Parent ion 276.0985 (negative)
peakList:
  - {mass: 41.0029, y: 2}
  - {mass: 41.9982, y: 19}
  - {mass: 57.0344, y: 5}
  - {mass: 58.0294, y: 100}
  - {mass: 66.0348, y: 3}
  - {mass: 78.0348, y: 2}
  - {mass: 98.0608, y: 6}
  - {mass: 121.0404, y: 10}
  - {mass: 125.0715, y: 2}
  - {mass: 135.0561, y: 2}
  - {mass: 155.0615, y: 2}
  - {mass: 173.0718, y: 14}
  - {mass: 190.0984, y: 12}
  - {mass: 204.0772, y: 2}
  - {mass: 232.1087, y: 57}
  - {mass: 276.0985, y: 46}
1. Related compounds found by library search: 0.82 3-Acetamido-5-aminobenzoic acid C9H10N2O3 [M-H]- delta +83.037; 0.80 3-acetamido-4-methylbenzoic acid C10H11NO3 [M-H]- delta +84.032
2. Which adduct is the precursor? [M-H]-
3. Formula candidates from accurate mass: C9H19F3NO3P (+1.1 ppm), C13H15N3O4 (-1.7 ppm), C13H21ClFNS (-3.4 ppm), C13H18ClF2NO (+4.6 ppm); 9 CHNOPSFCl formulas within 5 ppm
4. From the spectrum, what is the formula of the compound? C13H15N3O4
5. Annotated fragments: 232.1087 C12H14N3O2-, 58.0294 C2H4NO-, 41.9982 CNO-
6. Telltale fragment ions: 41.9982 = cyanate
7. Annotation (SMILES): n1cc(C(=O)N2CCC(NC(C)=O)C2)ccc1C(=O)O
8. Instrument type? Orbitrap ID-X, MSn scans merged into one pseudo-MS2
9. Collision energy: stepped or merged NCE 20/30/40/60
